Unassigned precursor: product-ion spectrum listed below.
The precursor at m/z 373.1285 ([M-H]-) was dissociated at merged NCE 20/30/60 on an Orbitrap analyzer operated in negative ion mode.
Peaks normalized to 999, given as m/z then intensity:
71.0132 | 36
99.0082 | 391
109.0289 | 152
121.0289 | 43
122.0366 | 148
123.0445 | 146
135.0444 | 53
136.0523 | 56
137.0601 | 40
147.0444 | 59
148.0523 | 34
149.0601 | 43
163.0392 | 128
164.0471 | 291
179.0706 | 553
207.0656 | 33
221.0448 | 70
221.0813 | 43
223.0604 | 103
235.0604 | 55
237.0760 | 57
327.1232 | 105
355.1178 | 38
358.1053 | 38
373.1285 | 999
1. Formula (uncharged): C20H22O7
2. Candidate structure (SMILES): COc1cc(CC2COC(=O)C2(O)Cc2ccc(O)c(OC)c2)ccc1O
3. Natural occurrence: Wikstroemia indica, Trachelospermum axillare and others
